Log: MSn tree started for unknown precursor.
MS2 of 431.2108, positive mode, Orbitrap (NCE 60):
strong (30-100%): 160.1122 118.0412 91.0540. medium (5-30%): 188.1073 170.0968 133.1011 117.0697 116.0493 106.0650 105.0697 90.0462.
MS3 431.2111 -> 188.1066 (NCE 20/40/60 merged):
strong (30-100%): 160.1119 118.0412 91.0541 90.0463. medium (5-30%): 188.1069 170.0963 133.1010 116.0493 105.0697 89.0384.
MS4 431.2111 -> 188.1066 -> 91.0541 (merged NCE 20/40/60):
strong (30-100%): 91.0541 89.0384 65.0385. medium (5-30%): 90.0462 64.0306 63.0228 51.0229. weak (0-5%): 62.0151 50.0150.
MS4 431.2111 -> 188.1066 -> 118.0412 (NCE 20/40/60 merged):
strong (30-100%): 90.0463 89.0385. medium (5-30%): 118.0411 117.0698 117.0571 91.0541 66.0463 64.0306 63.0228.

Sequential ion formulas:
C22H31N4O3S+ -(C10H17N3O2S)-> C12H14NO+ -(C5H7NO)-> C7H7+
C22H31N4O3S+ -(C10H17N3O2S)-> C12H14NO+ -(C4H8N)-> C8H6O+
ADDUCT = [M+H]+
FORMULA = C22H30N4O3S
NAME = N-(CYCLOPROPYLMETHYL)-4-{[3,5-DIMETHYL-4-(PIPERIDINE-1-SULFONYL)-1H-PYRAZOL-1-YL]METHYL}BENZAMIDE
SMILES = Cc1nn(Cc2ccc(C(=O)NCC3CC3)cc2)c(C)c1S(=O)(=O)N1CCCCC1
